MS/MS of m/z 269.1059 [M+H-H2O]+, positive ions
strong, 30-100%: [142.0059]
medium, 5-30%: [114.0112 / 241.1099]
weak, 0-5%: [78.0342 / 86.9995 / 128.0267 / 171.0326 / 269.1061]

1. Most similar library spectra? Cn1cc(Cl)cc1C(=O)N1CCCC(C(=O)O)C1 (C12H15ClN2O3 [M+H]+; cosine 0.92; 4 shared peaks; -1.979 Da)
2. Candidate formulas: C8H16F2N4O5 (+1.1 ppm), C13H19ClN2O3 (+2.7 ppm), C12H19N2O4P (+3.3 ppm), C11H21ClF2N2S (+3.4 ppm); 33 CHNOPSFCl formulas within 10 ppm
3. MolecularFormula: C13H19ClN2O3
4. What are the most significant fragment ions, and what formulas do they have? 241.1099 C12H18ClN2O+; 142.0059 C6H5ClNO+; 114.0112 C5H5ClN+; 78.0342 C5H4N+
5. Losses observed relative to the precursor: CO (carbon monoxide) to 241.1099
6. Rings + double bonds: 5
7. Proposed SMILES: CCC(CC)(CNC(=O)c1cc(Cl)cn1C)C(=O)O
8. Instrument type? Bruker timsTOF Pro 2
9. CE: 20/40/60 eV combined
10. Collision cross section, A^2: 165.9
